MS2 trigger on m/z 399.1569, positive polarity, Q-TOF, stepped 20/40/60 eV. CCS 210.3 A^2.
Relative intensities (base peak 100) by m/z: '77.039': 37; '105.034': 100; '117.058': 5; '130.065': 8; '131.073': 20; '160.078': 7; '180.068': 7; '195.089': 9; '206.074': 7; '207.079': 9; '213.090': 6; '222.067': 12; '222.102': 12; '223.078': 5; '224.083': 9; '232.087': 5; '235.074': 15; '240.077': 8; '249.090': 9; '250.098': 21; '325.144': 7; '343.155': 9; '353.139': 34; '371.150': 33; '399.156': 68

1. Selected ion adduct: [M+H]+
2. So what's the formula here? C22H18N6O2
3. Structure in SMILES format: Cc1cccc(-n2cc(C(=O)Nc3ccc(NC(=O)c4ccccc4)nc3)nn2)c1
4. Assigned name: N-(6-benzamidopyridin-3-yl)-1-(3-methylphenyl)-1H-1,2,3-triazole-4-carboxamide
